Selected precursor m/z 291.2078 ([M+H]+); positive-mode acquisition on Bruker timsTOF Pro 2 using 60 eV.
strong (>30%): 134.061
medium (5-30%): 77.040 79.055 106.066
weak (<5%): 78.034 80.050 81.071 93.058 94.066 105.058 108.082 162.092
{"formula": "C17H26N2O2", "smiles": "CN(C(=O)c1ccn(C)c1C1CCC1)C1CCCCC1O", "name": "2-cyclobutyl-N-[(1R,2R)-2-hydroxycyclohexyl]-N,1-dimethyl-1H-pyrrole-3-carboxamide"}
